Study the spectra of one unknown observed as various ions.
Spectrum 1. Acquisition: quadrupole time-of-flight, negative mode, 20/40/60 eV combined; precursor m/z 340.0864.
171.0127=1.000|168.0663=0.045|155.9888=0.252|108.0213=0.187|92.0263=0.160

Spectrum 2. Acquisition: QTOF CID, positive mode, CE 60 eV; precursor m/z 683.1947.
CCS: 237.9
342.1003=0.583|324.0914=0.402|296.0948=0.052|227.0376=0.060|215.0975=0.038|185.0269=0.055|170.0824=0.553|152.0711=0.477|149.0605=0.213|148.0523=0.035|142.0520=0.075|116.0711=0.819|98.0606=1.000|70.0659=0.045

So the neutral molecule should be 341.0937 from 340.0864 as [M-H]-, 341.0937 from 683.1947 as [2M+H]+.
{"formula": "C15H19NO6S", "fragments": "from the [2M+H]+ precursor, 342.1003 C15H20NO6S+, 170.0824 C8H12NO3+, 152.0711 C8H10NO2+, 116.0711 C5H10NO2+, 98.0606 C5H8NO+", "smiles": "O=C(CCOc1ccc(S(C)(=O)=O)cc1)N1CCC(C(=O)O)C1", "name": "1-[3-(4-methanesulfonylphenoxy)propanoyl]pyrrolidine-3-carboxylic acid"}
